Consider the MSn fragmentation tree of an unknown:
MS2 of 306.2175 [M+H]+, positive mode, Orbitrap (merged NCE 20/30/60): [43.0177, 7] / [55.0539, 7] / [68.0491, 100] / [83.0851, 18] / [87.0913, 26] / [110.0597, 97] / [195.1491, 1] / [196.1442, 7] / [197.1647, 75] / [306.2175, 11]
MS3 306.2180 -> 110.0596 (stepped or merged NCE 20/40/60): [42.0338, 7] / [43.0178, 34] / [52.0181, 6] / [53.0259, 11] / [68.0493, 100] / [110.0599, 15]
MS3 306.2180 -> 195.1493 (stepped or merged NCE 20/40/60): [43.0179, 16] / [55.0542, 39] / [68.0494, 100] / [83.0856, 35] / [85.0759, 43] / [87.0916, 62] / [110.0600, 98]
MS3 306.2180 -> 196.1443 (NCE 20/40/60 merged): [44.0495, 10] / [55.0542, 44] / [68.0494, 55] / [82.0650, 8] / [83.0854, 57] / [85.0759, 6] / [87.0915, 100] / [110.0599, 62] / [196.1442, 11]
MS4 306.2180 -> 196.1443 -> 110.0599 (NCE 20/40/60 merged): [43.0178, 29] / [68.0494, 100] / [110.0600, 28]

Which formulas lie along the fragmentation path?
C17H28N3O2+ -(C11H20N2O)-> C6H8NO+
C17H28N3O2+ -(C6H9NO)-> C11H19N2O+
C17H28N3O2+ -(C7H10O)-> C10H18N3O+ -(C4H10N2)-> C6H8NO+
FORMULA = C17H27N3O2
SMILES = n1oc(C)c(CN2CCN(C(=O)C3CCCCC3)CC2)c1C
